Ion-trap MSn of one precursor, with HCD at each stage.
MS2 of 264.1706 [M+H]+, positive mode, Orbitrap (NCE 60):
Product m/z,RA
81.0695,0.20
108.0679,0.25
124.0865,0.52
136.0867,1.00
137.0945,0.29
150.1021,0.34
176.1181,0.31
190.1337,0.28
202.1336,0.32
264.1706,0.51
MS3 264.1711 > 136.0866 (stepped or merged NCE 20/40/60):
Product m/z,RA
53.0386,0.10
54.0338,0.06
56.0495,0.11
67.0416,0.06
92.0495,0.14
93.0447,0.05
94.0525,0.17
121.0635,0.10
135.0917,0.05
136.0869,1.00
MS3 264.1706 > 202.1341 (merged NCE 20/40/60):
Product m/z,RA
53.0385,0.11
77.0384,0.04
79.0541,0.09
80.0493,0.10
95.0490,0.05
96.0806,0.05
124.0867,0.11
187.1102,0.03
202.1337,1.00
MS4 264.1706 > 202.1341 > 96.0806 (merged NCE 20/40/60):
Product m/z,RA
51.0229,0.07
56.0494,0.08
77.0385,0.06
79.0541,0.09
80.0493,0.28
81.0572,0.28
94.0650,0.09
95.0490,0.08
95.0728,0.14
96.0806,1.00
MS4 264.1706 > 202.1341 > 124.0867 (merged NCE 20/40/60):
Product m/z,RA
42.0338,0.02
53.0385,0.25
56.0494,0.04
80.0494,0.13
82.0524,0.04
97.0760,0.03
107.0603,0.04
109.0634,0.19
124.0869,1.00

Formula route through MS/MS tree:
C14H22N3O2+ -(C7H12O2)-> C7H10N3+
C14H22N3O2+ -(C2H6O2)-> C12H16N3+ -(C6H6N2)-> C6H10N+
C14H22N3O2+ -(C2H6O2)-> C12H16N3+ -(C6H6)-> C6H10N3+
Composition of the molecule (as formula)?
C14H21N3O2
Annotation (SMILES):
CCc1cc(N2CCCC(CCC(=O)O)C2)ncn1
